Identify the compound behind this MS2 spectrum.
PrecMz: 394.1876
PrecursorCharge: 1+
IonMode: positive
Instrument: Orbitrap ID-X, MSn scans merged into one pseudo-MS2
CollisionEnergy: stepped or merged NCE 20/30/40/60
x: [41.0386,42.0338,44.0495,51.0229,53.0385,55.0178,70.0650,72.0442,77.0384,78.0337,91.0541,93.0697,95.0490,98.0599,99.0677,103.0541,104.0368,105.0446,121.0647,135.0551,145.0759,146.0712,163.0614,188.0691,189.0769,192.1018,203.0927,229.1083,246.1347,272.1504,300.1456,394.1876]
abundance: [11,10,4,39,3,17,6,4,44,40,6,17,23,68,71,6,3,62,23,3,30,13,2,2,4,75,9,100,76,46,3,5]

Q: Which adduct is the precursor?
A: [M+H]+
Q: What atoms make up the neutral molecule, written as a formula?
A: C21H23N5O3
Q: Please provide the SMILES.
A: CC(Oc1ccccc1)C(=O)NCCn1nc(-c2cccnc2)n(C2CC2)c1=O
